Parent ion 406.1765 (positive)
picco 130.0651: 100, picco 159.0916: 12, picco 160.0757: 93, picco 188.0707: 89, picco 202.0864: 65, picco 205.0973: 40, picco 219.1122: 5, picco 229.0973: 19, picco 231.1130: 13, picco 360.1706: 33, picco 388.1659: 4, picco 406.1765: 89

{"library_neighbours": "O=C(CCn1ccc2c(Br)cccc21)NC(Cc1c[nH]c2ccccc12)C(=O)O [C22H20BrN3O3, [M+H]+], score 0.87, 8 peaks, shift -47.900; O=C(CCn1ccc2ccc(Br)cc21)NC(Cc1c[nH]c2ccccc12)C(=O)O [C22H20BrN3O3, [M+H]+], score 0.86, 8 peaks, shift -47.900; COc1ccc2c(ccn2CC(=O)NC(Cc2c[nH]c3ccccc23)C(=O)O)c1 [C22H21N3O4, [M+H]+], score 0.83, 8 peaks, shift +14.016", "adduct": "[M+H]+", "neutral_mass": "405.1689", "formula": "C23H23N3O4", "precursor_ion": "C23H24N3O4+", "fragments": "205.0973 C11H13N2O2+; 202.0864 C12H12NO2+; 188.0707 C11H10NO2+; 160.0757 C10H10NO+; 130.0651 C9H8N+", "rdbe": "14", "class": "Carboxylic acids and derivatives", "groups": "carboxylic acid; amide; methoxy; benzene ring; indole", "smiles": "COc1ccc2c(ccn2CCC(=O)NC(Cc2c[nH]c3ccccc23)C(=O)O)c1", "instrument": "Orbitrap ID-X", "collision_energy": "NCE 20%"}
